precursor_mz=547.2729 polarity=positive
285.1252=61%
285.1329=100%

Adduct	[2M+Na]+
Formula	C13H18N4O2
Fragments	285.1329 C13H18N4NaO2+
Instrument	Bruker timsTOF Pro 2
Collision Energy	40 eV
Ccs	234.2
